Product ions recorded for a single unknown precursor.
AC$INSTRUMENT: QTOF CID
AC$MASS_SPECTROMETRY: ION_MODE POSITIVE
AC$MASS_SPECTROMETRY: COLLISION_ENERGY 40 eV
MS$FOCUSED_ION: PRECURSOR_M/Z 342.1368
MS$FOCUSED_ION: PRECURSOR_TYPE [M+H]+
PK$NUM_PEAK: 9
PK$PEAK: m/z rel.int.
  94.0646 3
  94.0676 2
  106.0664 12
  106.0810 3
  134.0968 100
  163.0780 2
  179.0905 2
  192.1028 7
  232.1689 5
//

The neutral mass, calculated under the [M+H]+ assumption, is 342.1368 - 1.0073 = 341.1295 Da.
formula_candidates=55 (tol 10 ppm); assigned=C16H23NO5S; error=-0.5 ppm; rdbe=6
Major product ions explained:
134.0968 C9H12N+, loss of C7H12O5S
94.0646 C6H8N+, loss of C10H16O5S
Give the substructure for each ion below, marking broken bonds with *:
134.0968 *Nc1ccc(C(*)(C)C)cc1
94.0646 *Nc1ccc(*)cc1
The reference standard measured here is 2-methyl-2-{4-[(oxan-2-yl)methanesulfonamido]phenyl}propanoic acid, C16H23NO5S, CC(C)(C(=O)O)c1ccc(NS(=O)(=O)CC2CCCCO2)cc1.
